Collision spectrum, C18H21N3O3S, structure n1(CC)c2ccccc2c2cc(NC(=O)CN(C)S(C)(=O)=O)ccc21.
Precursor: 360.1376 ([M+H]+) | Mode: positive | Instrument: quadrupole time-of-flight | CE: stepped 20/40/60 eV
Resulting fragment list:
122.028 100 C3H8NO2S+
195.093 38 C13H11N2+
210.116 29
221.108 17 C15H13N2+
223.124 41 C15H15N2+
238.111 13 C15H14N2O+
281.153 18 C17H19N3O+
360.138 40 C18H22N3O3S+
